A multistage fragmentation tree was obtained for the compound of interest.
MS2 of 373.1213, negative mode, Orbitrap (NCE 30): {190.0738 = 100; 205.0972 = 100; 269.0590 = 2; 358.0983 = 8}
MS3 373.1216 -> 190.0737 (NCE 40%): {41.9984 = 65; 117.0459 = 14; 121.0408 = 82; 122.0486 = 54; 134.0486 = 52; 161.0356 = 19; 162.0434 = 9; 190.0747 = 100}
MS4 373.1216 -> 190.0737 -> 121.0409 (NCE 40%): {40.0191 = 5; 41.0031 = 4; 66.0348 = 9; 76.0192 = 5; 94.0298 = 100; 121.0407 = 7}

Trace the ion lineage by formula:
C19H21N2O4S- -(C9H11O2S)-> C10H10N2O2-
ADDUCT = [M-H]-
FORMULA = C19H22N2O4S
SMILES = COc1ccc(NS(=O)(=O)CCc2ccccc2)cc1N1CCCC1=O
